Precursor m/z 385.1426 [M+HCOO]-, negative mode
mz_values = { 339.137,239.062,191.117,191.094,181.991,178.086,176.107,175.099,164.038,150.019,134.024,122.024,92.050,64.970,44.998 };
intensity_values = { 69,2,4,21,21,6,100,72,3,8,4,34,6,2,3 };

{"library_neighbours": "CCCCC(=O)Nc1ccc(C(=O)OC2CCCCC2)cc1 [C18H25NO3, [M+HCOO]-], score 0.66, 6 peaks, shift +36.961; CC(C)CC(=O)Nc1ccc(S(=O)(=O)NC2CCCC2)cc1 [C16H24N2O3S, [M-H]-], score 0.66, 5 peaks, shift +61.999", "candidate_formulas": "C14H26FO6P (-2.1 ppm), C19H21ClN4 (-3.2 ppm), C16H24N2O4S (-3.8 ppm), C19H26ClFS (+4.8 ppm); 29 CHNOPSFCl formulas within 5 ppm", "formula": "C16H24N2O4S", "fragments": "339.137 C16H23N2O4S-, 181.991 C7H4NO3S-, 176.107 C11H14NO-, 92.050 C6H6N-", "neutral_losses": "CH2O2 (formic acid from the adduct) to 339.137", "smiles": "CC(C)(C)C(=O)Nc1ccc(S(=O)(=O)NCC2CCCO2)cc1", "instrument": "Orbitrap ID-X", "collision_energy": "NCE 60%"}
